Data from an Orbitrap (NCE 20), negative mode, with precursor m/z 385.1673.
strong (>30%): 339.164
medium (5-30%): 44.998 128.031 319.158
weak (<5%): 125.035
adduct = [M+HCOO]-
formula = C16H22F2N4O2
rdbe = 7
smiles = CN(C)C(=O)N1CCC(CNC(=O)Nc2c(F)cccc2F)CC1
